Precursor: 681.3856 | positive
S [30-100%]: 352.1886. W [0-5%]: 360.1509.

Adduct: [2M+Na]+
Formula: C20H27NO3
Instrument: Bruker timsTOF Pro 2
Collision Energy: 20 eV
Ccs: 258.8
